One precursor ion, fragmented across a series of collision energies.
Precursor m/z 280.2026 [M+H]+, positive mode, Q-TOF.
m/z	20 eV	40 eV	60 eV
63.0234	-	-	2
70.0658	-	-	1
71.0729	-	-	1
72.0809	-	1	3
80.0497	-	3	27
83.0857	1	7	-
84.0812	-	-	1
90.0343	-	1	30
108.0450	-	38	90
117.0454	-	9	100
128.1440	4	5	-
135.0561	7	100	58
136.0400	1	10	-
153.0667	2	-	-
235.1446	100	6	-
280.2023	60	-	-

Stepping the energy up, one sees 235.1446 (C13H19N2O2+) lose its lead to 117.0454 (C7H5N2+).
Which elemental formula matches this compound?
C15H25N3O2
Please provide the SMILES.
Cc1cc(O)nc(C(=O)NC(CC(C)C)CN(C)C)c1
